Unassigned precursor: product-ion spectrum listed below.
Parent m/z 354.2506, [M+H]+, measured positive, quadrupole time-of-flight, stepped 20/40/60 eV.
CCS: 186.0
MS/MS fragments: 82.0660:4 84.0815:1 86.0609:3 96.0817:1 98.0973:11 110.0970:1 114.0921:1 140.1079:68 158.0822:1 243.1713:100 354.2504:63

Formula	C17H31N5O3
Smiles	CCn1c(C)nnc1CN1CC(COCC(=O)N(C)C)OC(C)(C)C1
